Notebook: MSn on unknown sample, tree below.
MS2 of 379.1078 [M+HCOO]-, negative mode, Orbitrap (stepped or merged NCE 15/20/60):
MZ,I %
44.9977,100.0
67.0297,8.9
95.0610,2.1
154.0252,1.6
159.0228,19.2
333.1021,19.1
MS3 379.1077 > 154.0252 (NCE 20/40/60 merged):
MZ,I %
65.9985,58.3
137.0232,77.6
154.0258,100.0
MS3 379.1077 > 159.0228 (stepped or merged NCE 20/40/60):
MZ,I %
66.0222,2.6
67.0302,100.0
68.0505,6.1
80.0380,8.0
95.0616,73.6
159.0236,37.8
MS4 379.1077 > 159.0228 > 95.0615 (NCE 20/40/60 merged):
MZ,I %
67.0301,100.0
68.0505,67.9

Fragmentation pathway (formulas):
C16H19N4O5S- -(C11H12N2O3)-> C5H7N2O2S- -(O2S)-> C5H7N2-
Top-ranked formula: C15H18N4O3S. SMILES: C1CCc2c(C(N)=O)cccc2N1S(=O)(=O)c1cnn(CC)c1.
